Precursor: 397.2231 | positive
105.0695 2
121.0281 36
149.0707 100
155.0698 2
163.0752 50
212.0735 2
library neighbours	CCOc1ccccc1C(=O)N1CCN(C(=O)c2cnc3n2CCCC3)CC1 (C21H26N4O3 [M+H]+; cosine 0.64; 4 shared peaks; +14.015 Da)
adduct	[M+H]+
candidate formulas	C22H28N4O3 (-0.8 ppm), C14H30ClFN8O2 (-1.5 ppm), C17H37ClN4S2 (+2.5 ppm), C16H34Cl2N6O (-3.3 ppm); 32 CHNOPSFCl formulas within 5 ppm
formula	C22H28N4O3
smiles	CC(C)Oc1ccc(C(=O)N2CCN(C(=O)c3cnn4c3CCCC4)CC2)cc1
instrument	Orbitrap ID-X
collision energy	NCE 30%
